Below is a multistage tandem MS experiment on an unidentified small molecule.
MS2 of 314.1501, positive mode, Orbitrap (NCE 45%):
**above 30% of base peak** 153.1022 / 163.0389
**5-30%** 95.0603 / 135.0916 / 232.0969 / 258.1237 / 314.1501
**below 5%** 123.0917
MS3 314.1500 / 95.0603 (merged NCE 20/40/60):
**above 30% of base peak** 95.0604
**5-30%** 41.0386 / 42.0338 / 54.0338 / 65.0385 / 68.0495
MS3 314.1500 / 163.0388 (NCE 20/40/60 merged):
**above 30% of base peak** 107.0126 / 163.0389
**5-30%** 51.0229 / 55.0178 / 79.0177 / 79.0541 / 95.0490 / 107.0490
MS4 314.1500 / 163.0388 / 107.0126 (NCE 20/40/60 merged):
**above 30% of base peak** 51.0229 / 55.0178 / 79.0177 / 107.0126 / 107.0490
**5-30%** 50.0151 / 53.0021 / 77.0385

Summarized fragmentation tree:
C17H20N3O3+, minus C12H13NO3 gives C5H7N2+
C17H20N3O3+, minus C8H13N3 gives C9H7O3+, minus C3H4O gives C6H3O2+
Adduct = [M+H]+
Formula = C17H19N3O3
Smiles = Cc1cnn(CC2CN(C(=O)c3cccc4c3OCCO4)C2)c1
